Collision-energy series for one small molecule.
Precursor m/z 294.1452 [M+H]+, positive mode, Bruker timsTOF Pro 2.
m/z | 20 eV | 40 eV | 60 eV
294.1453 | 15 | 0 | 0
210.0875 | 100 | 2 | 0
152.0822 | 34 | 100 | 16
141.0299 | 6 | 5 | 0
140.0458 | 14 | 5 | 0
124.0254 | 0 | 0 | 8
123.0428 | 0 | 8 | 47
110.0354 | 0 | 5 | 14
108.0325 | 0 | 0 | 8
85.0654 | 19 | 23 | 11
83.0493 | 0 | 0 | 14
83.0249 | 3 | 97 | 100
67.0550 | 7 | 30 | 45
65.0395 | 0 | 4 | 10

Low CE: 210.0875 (C9H12N3O3+) most intense. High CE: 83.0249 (C3H3N2O+) most intense.
FRAGMENTS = 210.0875 C9H12N3O3+, 152.0822 C7H10N3O+, 140.0458 C5H6N3O2+, 110.0354 C4H4N3O+, 85.0654 C5H9O+, 83.0493 C5H7O+, 83.0249 C3H3N2O+, 67.0550 C5H7+
FORMULA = C14H19N3O4
SMILES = CCCc1nc(-c2noc(COC3CCOCC3)n2)co1
